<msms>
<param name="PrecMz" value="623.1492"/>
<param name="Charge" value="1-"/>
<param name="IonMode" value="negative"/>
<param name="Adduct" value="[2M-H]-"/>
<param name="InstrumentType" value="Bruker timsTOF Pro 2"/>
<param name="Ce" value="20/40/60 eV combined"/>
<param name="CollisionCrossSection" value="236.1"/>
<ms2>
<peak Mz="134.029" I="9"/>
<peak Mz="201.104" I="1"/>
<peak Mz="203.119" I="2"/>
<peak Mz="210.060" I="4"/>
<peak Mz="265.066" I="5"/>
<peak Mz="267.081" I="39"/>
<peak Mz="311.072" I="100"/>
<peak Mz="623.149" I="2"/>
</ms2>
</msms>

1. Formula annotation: C13H16N2O5S
2. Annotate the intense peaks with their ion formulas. 267.081 C12H15N2O3S-; 265.066 C12H13N2O3S-; 210.060 C10H12NO2S-; 134.029 C4H8NO2S-
3. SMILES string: O=C(O)CNC(=O)c1cccc(S(=O)(=O)NCC2CC2)c1
